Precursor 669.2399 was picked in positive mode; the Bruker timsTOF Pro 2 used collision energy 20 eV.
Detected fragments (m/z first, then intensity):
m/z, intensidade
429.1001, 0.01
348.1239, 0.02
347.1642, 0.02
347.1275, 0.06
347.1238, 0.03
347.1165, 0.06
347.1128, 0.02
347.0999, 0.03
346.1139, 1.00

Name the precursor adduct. [2M+Na]+
What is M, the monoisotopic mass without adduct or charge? 323.1245
Formula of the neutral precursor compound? C16H16F3N3O
Fragment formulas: 346.1139 C16H16F3N3NaO+
